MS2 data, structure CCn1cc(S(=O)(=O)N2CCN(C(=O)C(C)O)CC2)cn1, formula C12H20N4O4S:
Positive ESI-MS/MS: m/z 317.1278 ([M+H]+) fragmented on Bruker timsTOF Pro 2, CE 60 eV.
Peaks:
67.0295 90
68.0493 70
69.0447 240
70.0656 23
83.0609 187
84.0810 24
85.0763 999
91.0559 21
95.0611 60
97.0769 351
130.9922 50
159.0232 97
Collision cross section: 169.9
